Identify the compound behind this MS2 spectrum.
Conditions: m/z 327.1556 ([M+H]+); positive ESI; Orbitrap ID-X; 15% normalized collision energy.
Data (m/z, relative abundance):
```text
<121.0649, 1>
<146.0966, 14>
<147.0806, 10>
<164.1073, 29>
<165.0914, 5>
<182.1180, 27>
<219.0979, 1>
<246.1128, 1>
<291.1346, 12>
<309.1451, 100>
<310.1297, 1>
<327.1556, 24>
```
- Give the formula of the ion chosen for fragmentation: C15H23N2O6+
- Annotated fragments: 309.1451 C15H21N2O5+, 291.1346 C15H19N2O4+, 182.1180 C10H16NO2+, 164.1073 C10H14NO+, 146.0966 C10H12N+
- Characteristic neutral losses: H2O (water) to 309.1451; H4O2 (two waters) to 291.1346
- Which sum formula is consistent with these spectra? C15H22N2O6
- Any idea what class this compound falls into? Carboxylic acids and derivatives / Amino acids, peptides, and analogues
- Structure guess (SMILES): CC(NC(=O)C(N)CC(O)C(=O)O)C(O)C12CC1CC=CC2=O
